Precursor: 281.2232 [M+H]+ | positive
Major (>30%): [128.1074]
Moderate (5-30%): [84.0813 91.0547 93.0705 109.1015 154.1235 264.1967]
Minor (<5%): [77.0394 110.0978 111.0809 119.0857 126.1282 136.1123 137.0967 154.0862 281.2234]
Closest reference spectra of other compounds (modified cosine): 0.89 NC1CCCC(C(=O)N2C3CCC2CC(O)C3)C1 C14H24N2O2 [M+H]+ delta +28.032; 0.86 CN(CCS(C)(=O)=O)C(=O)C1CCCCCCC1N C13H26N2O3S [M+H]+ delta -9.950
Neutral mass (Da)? 280.2151
Possible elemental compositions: C16H28N2O2 (+3.0 ppm), C11H29ClN6 (+6.1 ppm), C11H26F2N6 (-9.9 ppm); 6 CHNOPSFCl formulas within 10 ppm
Which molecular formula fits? C16H28N2O2
Determine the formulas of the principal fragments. 264.1967 C16H26NO2+; 154.1235 C9H16NO+; 128.1074 C7H14NO+; 93.0705 C7H9+; 91.0547 C7H7+
What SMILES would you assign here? NC1CCCCCCC1C(=O)N1C2CCC1CC(O)C2
MS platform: Bruker timsTOF Pro 2
Which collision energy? 40 eV
CCS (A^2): 168.4
